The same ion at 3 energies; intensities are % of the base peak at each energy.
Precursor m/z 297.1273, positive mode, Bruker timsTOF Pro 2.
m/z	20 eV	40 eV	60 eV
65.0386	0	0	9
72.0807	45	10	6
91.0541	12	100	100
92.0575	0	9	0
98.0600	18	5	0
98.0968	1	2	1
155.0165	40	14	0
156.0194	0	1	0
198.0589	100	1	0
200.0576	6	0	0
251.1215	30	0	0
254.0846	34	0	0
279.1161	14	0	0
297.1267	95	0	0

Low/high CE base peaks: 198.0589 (C9H12NO2S+) / 91.0541 (C7H7+).
Q: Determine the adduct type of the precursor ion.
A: [M+H]+
Q: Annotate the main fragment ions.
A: 279.1161 C14H19N2O2S+, 254.0846 C12H16NO3S+, 251.1215 C13H19N2OS+, 198.0589 C9H12NO2S+, 155.0165 C7H7O2S+, 98.0600 C5H8NO+, 91.0541 C7H7+, 72.0807 C4H10N+
Q: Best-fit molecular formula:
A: C14H20N2O3S
Q: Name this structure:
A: 3-methyl-N-[1-oxo-1-(pyrrolidin-1-yl)propan-2-yl]benzene-1-sulfonamide
Q: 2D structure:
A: Cc1cccc(S(=O)(=O)NC(C)C(=O)N2CCCC2)c1
